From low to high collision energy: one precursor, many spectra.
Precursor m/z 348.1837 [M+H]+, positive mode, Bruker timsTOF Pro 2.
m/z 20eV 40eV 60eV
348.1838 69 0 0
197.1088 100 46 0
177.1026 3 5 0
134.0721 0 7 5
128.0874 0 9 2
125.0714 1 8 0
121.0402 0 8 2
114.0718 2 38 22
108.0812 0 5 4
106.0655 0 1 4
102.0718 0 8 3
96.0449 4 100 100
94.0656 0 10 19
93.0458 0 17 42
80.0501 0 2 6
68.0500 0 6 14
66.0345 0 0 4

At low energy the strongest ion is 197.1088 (C10H14FN2O+), but at high energy 96.0449 (C5H6NO+) outgrows it.
Question: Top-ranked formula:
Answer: C17H22FN5O2
Question: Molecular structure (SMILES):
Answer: Cc1cnc(C(=O)N(C)CC2CC(F)CN2Cc2cc(C)no2)cn1
